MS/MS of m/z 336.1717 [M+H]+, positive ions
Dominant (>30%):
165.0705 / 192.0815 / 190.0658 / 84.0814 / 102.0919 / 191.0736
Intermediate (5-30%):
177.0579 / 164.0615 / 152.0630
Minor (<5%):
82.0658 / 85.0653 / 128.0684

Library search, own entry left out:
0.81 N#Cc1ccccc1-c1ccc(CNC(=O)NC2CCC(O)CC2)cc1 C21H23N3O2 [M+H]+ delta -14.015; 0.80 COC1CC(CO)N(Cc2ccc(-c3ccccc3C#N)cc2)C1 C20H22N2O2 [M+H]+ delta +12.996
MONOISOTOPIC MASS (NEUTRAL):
335.1634
Formula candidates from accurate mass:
C20H21N3O2 (+3.1 ppm), C15H27FNO4P (-5.2 ppm), C15H22ClN7 (+5.7 ppm), C9H23F2N5O6 (+8.3 ppm); 35 CHNOPSFCl formulas within 10 ppm
Molecular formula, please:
C20H21N3O2
Deduce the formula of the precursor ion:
C20H22N3O2+
Inferred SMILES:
N#Cc1ccccc1-c1ccc(CNC(=O)N2CCCC2CO)cc1
State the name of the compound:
N-({2'-cyano-[1,1'-biphenyl]-4-yl}methyl)-2-(hydroxymethyl)pyrrolidine-1-carboxamide
Which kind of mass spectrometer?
Bruker timsTOF Pro 2
Collision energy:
60 eV
Collision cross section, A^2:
172.9
